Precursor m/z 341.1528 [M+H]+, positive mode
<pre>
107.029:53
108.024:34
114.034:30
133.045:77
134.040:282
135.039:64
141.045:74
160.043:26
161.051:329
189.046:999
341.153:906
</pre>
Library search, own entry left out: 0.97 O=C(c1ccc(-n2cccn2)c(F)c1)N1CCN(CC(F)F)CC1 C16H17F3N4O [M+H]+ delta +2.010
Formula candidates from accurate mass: C16H30ClFS2 (-1.8 ppm), C17H17FN6O (+2.2 ppm), C14H27ClFN2O2P (-8.1 ppm); 59 CHNOPSFCl formulas within 10 ppm
Suggest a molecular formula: C17H17FN6O
Main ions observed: 189.046 C10H6FN2O+; 161.051 C9H6FN2+; 141.045 C9H5N2+; 134.040 C8H5FN+; 107.029 C7H4F+
Identify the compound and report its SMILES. CCc1nnc2n1CCN(C(=O)c1ccc(-n3cccn3)c(F)c1)C2
Instrument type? Bruker timsTOF Pro 2
Which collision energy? stepped 20/40/60 eV
CCS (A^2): 186.1
